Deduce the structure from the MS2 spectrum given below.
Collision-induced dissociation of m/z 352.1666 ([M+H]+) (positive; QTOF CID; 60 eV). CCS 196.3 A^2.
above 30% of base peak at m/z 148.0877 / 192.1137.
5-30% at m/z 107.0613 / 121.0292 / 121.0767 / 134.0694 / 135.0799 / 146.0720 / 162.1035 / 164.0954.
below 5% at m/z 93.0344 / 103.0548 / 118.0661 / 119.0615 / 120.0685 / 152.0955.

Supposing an [M+H]+ ion, M works out to 352.1666 - 1.0073 = 351.1593 Da.
Within 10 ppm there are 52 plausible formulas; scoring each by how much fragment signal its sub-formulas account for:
C17H22FN3O4 -0.3 ppm, 100%
C20H21N3O3 +2.9 ppm, 100%
C10H19F2N9O3 +4.1 ppm, 97%
C17H25N3O3S -6.7 ppm, 100%
Fragment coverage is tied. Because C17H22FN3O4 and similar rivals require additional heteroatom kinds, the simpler C20H21N3O3 is chosen (+2.9 ppm; RDBE 12).
Fragment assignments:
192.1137 C10H14N3O+, loss of C10H8O2
162.1035 C9H12N3+, loss of C11H10O3
148.0877 C8H10N3+, loss of C12H12O3
146.0720 C8H8N3+, loss of C12H14O3
121.0292 C7H5O2+, loss of C13H17N3O
Assign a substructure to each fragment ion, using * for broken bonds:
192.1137 *N(C)c1ccc(N2CCOCC2)nc1
121.0292 *Oc1ccc(C(*)=O)cc1
Annotated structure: N-methyl-N-[6-(morpholin-4-yl)pyridin-3-yl]-4-(prop-2-yn-1-yloxy)benzamide (C20H21N3O3), C#CCOc1ccc(C(=O)N(C)c2ccc(N3CCOCC3)nc2)cc1
